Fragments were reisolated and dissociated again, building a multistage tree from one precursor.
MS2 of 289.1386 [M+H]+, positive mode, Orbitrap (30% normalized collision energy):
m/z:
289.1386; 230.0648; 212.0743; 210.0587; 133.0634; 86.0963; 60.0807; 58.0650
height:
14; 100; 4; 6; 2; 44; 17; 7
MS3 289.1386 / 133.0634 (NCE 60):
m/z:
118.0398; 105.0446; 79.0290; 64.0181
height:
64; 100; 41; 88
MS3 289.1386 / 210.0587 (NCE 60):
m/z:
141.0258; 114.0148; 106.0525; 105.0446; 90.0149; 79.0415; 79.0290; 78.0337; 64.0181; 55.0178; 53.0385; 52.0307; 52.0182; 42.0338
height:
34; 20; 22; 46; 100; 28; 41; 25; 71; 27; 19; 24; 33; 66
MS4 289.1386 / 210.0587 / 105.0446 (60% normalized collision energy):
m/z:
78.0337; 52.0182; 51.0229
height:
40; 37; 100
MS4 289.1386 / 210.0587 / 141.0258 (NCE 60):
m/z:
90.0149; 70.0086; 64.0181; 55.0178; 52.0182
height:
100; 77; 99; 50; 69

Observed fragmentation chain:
C11H16F3N6+, minus C3H10FN gives C8H6F2N5+
FORMULA	C11H15F3N6
SMILES	C(CN(C)CC)Nc1ccc2nnc(C(F)(F)F)n2n1
